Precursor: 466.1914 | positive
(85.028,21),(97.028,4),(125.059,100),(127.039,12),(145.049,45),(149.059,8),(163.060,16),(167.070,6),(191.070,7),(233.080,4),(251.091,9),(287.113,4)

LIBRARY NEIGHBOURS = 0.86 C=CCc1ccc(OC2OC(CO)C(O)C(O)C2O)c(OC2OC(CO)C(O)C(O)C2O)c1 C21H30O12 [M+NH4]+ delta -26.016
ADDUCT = [M+NH4]+
NEUTRAL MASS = 448.1581
CANDIDATE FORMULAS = C11H23F3N10O4S (-0.2 ppm), C19H28O12 (-1.1 ppm), C16H29FO13 (-3.7 ppm), C15H30ClFN4O6S (+3.8 ppm); 126 CHNOPSFCl formulas within 5 ppm
FORMULA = C19H28O12
PRECURSOR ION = C19H32NO12+
FRAGMENTS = 163.060 C6H11O5+, 145.049 C6H9O4+, 127.039 C6H7O3+, 125.059 C7H9O2+, 85.028 C4H5O2+
CLASS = Organic oxygen compounds > Organooxygen compounds
SMILES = Cc1cc(O)cc(OC2OC(COC3OC(CO)C(O)C(O)C3O)C(O)C(O)C2O)c1
NAME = Orcinol gentiobioside
MAIN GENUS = Curculigo
INSTRUMENT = Orbitrap ID-X
COLLISION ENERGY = 20% (normalized)
